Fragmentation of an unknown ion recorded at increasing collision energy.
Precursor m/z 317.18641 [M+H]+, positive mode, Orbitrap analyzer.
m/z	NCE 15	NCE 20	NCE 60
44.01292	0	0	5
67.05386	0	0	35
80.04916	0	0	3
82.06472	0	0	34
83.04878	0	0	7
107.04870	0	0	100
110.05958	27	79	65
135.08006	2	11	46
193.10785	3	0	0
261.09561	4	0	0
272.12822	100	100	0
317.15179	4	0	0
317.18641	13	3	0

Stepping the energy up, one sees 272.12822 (C16H18NO3+) lose its lead to 107.04870 (C7H7O+).
Q: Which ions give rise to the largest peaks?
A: 272.12822 C16H18NO3+; 135.08006 C9H11O+; 110.05958 C6H8NO+; 107.04870 C7H7O+; 82.06472 C5H8N+; 67.05386 C5H7+
Q: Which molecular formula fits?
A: C18H24N2O3
Q: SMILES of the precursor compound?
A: CCOc1ccc(CC(=O)NCC(c2ccco2)N(C)C)cc1
